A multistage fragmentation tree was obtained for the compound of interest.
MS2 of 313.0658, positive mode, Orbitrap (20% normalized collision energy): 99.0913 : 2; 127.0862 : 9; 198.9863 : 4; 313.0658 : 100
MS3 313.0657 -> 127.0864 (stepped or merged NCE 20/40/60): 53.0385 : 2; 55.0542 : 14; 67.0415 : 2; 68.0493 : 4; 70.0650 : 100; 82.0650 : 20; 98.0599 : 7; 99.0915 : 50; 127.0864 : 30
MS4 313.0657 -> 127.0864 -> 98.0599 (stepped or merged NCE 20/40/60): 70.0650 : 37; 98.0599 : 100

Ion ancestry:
C12H18BrN4O+ -(C6H7BrN2)-> C6H11N2O+ -(CH3N)-> C5H8NO+
How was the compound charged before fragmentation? [M+H]+. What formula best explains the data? C12H17BrN4O. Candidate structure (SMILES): O=C1NCCCC1N1CC(Cn2cc(Br)cn2)C1.
